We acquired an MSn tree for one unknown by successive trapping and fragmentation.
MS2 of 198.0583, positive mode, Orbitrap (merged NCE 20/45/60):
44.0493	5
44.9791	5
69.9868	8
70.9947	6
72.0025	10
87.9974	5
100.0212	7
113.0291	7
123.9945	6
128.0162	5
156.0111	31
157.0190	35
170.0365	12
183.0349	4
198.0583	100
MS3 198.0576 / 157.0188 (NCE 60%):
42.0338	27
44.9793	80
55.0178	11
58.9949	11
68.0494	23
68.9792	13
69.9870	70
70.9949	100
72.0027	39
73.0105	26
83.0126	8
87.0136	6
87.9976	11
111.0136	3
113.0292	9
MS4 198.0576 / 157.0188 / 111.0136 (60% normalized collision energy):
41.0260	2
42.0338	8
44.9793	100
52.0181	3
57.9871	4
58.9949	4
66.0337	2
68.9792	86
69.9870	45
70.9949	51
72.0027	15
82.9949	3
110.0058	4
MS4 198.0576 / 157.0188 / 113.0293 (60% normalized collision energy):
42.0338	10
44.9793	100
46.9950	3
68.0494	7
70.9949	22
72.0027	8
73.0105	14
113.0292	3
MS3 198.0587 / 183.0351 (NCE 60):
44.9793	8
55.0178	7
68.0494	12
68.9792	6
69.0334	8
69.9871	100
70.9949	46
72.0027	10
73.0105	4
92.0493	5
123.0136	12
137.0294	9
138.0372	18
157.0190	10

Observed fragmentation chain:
C9H12NO2S+, minus C3H5 gives C6H7NO2S+, minus CH2O2 gives C5H5NS+
C9H12NO2S+, minus C3H5 gives C6H7NO2S+, minus CO2 gives C5H7NS+
C9H12NO2S+, minus CH3 gives C8H9NO2S+
{"adduct": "[M+H]+", "formula": "C9H11NO2S", "smiles": "Cc1nc(CC2CC2)sc1C(=O)O"}
